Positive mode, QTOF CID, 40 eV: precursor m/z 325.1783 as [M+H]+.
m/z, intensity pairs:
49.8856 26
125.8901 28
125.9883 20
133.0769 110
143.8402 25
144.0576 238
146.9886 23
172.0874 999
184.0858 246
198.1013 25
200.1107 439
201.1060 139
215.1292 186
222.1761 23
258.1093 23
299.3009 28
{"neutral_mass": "324.1699", "fragments": "144.0576 C8H6N3+, 133.0769 C8H9N2+", "formula": "C17H20N6O", "name": "2-[3-(3-cyclopropyl-1,2,4-oxadiazol-5-yl)-4-methylpiperazin-1-yl]-6-methylpyridine-3-carbonitrile", "smiles": "Cc1ccc(C#N)c(N2CCN(C)C(c3nc(C4CC4)no3)C2)n1"}
